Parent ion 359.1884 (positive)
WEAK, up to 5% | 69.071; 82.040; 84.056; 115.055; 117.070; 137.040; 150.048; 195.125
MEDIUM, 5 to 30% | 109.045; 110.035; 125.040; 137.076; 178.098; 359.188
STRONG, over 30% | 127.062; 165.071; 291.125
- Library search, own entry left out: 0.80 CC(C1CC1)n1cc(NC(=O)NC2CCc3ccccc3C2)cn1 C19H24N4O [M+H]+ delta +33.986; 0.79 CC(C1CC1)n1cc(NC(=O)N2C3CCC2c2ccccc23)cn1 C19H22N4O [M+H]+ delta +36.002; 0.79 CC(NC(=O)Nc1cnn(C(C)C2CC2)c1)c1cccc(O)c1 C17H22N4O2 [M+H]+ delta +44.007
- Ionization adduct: [M+H]+
- Molecular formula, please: C19H23FN4O2
- Write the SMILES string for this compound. CC(C1CC1)n1cc(NC(=O)NC2CCCOc3cc(F)ccc32)cn1
- Instrument: Bruker timsTOF Pro 2
- Which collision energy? stepped 20/40/60 eV
- CCS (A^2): 196.5
